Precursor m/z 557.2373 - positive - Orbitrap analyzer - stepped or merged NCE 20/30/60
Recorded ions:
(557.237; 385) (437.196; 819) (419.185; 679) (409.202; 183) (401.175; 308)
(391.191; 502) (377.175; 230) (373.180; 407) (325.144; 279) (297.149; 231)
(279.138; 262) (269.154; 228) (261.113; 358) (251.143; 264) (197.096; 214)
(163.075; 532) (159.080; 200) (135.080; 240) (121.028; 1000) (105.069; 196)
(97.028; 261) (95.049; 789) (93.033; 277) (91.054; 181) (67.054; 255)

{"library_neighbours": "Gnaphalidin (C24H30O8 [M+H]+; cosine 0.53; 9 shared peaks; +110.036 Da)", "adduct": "[M+H-H2O]+", "formula": "C30H38O11", "np_class": "Terpenoids > Triterpenoids > Limonoids", "smiles": "CC(=O)OC1CC(O)C23COC(O)C1(C)C2CC(O)C1(C)C2C(=O)CC(c4ccoc4)C2(C)C(OC(C)=O)C(=O)C13", "name": "Isochuanliansu", "main_genus": "Melia"}
